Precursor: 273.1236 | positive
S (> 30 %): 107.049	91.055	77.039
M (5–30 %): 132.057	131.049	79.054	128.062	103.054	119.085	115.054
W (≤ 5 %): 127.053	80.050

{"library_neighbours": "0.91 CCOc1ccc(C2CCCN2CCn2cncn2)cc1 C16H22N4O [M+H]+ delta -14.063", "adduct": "[M+H]+", "neutral_mass": "272.1161", "formula": "C15H16N2O3", "precursor_ion": "C15H17N2O3+", "smiles": "O=C(CC(c1ccc(O)cc1)C1CC1)Nc1cnoc1", "instrument": "Bruker timsTOF Pro 2", "collision_energy": "60 eV", "ccs": "167.7"}
